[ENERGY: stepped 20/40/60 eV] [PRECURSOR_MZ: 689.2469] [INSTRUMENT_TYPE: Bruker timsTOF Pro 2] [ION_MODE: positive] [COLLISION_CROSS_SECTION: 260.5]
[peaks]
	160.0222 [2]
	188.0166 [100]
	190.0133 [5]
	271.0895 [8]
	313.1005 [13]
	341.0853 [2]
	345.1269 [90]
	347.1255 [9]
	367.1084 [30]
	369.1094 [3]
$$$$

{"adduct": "[2M+H]+", "neutral_mass": "344.1195", "formula": "C18H20N2O3S", "precursor_ion": "C36H41N4O6S2+", "smiles": "COC(=O)CC1CCCCN1C(=O)c1ccc(-c2cscn2)cc1"}
